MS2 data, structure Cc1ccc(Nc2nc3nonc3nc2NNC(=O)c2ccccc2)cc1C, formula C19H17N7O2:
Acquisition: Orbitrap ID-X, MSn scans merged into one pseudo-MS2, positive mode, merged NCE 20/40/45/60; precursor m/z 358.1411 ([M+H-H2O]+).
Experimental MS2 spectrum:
358.1407	100 C19H16N7O+
313.1195	25
275.1288	22
237.0880	18 C12H9N6+
210.0772	20 C11H8N5+
144.0554	14
126.0907	6
105.0696	10 C8H9+
104.0490	8 C7H6N+
95.0489	8
79.0540	8 C6H7+
77.0385	7 C6H5+
